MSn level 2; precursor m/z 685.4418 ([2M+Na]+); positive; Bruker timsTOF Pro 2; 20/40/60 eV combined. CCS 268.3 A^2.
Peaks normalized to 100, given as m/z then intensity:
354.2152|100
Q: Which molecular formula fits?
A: C19H29N3O2
